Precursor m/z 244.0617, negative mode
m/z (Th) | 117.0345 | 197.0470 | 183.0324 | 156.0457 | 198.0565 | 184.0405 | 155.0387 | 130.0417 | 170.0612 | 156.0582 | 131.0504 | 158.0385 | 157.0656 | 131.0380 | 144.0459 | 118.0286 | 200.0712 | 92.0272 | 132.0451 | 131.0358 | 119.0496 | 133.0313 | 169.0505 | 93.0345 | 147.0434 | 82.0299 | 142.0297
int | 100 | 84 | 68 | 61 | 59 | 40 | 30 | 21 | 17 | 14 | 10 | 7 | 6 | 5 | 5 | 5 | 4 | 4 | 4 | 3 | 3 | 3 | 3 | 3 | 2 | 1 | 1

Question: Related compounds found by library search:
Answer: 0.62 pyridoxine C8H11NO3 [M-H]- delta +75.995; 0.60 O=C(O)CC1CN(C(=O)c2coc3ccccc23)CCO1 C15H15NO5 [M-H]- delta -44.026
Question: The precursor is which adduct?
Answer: [M-H]-
Question: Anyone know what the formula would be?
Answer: C13H11NO4
Question: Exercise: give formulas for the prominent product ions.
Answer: 198.0565 C12H8NO2-, 197.0470 C12H7NO2-, 184.0405 C11H6NO2-, 183.0324 C11H5NO2-, 170.0612 C11H8NO-, 156.0457 C10H6NO-, 155.0387 C10H5NO-, 118.0286 C7H4NO-
Question: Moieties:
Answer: carboxylic acid; phenol; benzene ring; pyridine
Question: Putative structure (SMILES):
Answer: Cc1[nH]c(=O)c(C(=O)O)cc1-c1ccc(O)cc1
Question: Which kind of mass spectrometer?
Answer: Bruker timsTOF Pro 2
Question: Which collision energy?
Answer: 60 eV
Question: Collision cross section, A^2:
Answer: 156.3
